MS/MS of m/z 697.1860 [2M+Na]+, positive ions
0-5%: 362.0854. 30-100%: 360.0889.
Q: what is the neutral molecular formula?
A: C16H17ClFN3O2
Q: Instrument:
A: Bruker timsTOF Pro 2
Q: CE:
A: 40 eV
Q: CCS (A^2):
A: 247.7
